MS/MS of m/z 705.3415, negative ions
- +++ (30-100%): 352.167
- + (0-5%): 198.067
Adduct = [2M-H]-
Formula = C20H23N3O3
Precursor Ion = C40H45N6O6-
Fragments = 352.167 C20H22N3O3-
Name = 2-(2-phenylpyrimidine-5-amido)cyclooctane-1-carboxylic acid
Smiles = O=C(NC1CCCCCCC1C(=O)O)c1cnc(-c2ccccc2)nc1
Instrument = Bruker timsTOF Pro 2
Collision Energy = 40 eV
Ccs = 271.2
